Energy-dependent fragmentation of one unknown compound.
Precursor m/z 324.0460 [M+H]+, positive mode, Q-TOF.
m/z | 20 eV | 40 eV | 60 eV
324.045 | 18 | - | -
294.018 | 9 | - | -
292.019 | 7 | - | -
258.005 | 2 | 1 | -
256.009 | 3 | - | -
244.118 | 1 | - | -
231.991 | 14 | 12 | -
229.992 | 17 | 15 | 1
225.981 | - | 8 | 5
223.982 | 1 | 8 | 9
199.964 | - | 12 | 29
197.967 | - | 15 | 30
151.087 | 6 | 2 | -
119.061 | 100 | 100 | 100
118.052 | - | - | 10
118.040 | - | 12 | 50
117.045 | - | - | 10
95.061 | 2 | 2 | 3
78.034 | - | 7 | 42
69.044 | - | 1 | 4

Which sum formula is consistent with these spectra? C12H14BrN5O. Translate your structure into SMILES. COC1CC(c2ncc[nH]2)N(c2ncncc2Br)C1.
